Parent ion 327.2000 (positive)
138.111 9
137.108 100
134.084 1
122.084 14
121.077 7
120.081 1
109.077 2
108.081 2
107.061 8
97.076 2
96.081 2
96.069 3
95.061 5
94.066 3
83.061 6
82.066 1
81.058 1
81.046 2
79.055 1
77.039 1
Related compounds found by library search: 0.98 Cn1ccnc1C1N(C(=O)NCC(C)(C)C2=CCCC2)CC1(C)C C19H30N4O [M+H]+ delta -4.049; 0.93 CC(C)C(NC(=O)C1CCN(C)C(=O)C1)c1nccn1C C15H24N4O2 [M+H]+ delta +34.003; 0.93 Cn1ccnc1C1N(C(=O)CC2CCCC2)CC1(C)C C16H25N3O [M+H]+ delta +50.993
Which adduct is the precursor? [M+H]+
State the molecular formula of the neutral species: C16H24F2N4O
Seeing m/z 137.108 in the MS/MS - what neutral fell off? C8H12F2N2O
What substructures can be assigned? urea, imidazole
Enter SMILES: Cn1ccnc1C1N(C(=O)NC2CCC(F)(F)CC2)CC1(C)C
Which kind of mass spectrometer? Bruker timsTOF Pro 2
Energy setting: 60 eV
Collision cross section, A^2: 182.4
